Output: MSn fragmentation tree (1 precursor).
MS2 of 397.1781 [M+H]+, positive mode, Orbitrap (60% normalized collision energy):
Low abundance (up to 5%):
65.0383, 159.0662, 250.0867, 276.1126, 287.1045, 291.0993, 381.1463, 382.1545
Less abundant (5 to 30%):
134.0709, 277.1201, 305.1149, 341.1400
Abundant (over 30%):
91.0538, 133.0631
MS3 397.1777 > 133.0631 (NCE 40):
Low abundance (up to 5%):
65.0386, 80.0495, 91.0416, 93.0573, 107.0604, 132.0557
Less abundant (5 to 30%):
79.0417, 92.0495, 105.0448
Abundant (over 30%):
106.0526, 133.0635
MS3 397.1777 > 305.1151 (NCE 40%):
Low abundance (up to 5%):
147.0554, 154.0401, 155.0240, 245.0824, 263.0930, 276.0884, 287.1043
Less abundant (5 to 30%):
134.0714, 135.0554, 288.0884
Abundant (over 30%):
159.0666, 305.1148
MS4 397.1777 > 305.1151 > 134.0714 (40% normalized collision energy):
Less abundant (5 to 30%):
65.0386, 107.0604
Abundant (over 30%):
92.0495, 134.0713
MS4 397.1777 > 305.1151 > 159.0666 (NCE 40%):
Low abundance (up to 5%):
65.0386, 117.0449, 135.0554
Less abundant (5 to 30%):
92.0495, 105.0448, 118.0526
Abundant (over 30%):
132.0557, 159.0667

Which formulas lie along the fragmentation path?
C23H21N6O+ -(C16H14N3O)-> C7H7N3+
C23H21N6O+ -(C7H8)-> C16H13N6O+ -(C9H5N3O)-> C7H8N3+
- Formula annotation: C23H20N6O
- How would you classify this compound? Benzodiazines
- Annotated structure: COc1cccc2c(NCc3ccccc3)nc(-n3c(N)nc4ccccc43)nc12
